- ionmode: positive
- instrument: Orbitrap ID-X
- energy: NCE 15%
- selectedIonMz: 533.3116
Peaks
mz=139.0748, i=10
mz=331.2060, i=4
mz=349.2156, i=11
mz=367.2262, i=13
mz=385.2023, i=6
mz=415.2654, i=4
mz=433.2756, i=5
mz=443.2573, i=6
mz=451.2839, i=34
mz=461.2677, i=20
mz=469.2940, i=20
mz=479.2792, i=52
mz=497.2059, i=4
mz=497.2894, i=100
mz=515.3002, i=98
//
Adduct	[M+H]+
Formula	C30H44O8
Fragments	515.3002 C30H43O7+, 497.2894 C30H41O6+, 479.2792 C30H39O5+, 469.2940 C29H41O5+, 451.2839 C29H39O4+
Class	Lipids and lipid-like molecules > Prenol lipids
Np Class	Terpenoids; Triterpenoids; Lanostane, Tirucallane and Euphane triterpenoids
Smiles	CC(CC(=O)CC(C)C1CC(=O)C2(C)C3=C(C(=O)C(O)C12C)C1(C)CCC(O)C(C)(C)C1CC3O)C(=O)O
Name	Ganoderic Acid G
Reported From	Ganoderma lucidum
